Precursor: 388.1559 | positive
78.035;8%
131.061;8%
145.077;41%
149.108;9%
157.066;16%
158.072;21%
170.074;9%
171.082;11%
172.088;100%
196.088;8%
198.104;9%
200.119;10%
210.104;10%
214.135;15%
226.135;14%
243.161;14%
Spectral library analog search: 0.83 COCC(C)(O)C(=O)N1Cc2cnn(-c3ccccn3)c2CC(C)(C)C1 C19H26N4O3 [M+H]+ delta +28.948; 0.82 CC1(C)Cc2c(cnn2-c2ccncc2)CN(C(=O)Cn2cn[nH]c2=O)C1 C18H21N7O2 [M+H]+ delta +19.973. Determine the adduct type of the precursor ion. [M+H]+. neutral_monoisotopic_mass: 387.1477. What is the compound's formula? C17H21N7O2S. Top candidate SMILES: Cn1nncc1S(=O)(=O)N1Cc2cnn(-c3ccccn3)c2CC(C)(C)C1. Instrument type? Bruker timsTOF Pro 2. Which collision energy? 60 eV. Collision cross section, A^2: 186.2.
